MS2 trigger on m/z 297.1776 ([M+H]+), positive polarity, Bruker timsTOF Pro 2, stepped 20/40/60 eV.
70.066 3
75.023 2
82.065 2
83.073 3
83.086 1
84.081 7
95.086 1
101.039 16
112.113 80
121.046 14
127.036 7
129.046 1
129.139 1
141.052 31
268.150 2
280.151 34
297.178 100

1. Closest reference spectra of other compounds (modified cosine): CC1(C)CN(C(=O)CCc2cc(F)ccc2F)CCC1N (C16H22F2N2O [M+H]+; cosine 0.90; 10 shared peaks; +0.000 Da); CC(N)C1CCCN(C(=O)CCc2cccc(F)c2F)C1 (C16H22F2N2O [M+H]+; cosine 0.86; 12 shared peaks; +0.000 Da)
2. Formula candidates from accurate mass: C16H22F2N2O (+1.0 ppm), C9H19F3N8 (+6.2 ppm), C11H25FN4O2S (+7.1 ppm); 18 CHNOPSFCl formulas within 10 ppm
3. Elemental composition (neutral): C16H22F2N2O
4. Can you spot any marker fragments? 84.081 = tetrahydropyridinium (piperidine type)
5. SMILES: CC(N)C1CCCN(C(=O)CCc2cc(F)ccc2F)C1
